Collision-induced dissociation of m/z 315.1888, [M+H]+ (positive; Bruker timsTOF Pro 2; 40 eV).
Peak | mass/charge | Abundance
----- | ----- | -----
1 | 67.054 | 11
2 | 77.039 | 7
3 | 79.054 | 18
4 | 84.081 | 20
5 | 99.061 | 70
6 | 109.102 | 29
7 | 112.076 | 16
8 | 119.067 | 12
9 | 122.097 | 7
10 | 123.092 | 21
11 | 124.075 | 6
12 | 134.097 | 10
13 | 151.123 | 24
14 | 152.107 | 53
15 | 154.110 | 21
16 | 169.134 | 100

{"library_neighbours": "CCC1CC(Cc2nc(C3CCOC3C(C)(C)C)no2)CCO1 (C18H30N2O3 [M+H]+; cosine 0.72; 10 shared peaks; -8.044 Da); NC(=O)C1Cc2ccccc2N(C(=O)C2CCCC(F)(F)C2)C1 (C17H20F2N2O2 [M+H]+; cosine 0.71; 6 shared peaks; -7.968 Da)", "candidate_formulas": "C19H26N2S (-0.5 ppm), C9H24F2N8S (+0.8 ppm), C16H24F2N2O2 (+3.0 ppm), C9H27N6O4P (-5.1 ppm), C18H31ClS (-6.3 ppm); 23 CHNOPSFCl formulas within 10 ppm", "formula": "C16H24F2N2O2", "fragments": "169.134 C9H17N2O+; 154.110 C8H14N2O+; 151.123 C9H15N2+; 123.092 C7H11N2+; 119.067 C6H9F2+; 109.102 C8H13+; 99.061 C6H8F+; 79.054 C6H7+", "smiles": "CC(C)(C)C1OCCC1c1noc(C2CCCC(F)(F)C2)n1"}
